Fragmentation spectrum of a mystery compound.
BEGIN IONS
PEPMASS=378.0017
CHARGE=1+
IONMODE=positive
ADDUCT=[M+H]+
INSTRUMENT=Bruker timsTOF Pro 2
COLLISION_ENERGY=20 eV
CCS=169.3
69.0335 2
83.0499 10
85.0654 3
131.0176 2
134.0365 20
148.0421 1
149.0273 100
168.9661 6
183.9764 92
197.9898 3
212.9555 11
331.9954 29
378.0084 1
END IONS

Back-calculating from [M+H]+, 378.0017 - 1.0073 yields a neutral mass of 376.9944 Da.
Elemental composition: C13H16BrNO5S, +3.1 ppm, RDBE 6.
Subformula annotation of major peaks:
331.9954 C12H15BrNO3S+, loss of formic acid (or H2O + CO) (CH2O2)
212.9555 C8H6BrO2+, loss of C5H11NO3S
183.9764 C7H7BrN+, loss of C6H10O5S
168.9661 C7H6Br+, loss of C6H11NO5S
149.0273 C5H9O3S+, loss of C8H8BrNO2
134.0365 C8H6O2+, loss of C5H11BrNO3S
83.0499 C5H7O+, loss of C8H10BrNO4S
Here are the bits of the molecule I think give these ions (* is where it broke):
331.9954 *C(NS(=O)(=O)CC1CCOC1)c1ccccc1Br
212.9555 *C(C(=O)O)c1ccccc1Br
183.9764 *NC(*)c1ccccc1Br
168.9661 *C(*)c1ccccc1Br
The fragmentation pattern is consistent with O=C(O)C(NS(=O)(=O)CC1CCOC1)c1ccccc1Br, formula C13H16BrNO5S.
A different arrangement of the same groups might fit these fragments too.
